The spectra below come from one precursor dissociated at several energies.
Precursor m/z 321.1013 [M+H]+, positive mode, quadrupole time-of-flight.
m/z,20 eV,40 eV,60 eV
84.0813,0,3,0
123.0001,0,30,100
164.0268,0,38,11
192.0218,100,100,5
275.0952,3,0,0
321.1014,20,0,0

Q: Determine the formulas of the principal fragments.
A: 192.0218 C10H7ClNO+; 164.0268 C9H7ClN+
Q: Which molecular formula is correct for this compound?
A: C16H17ClN2O3
Q: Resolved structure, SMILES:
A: Cn1c(C(=O)N2CCC(C)(C(=O)O)C2)c(Cl)c2ccccc21
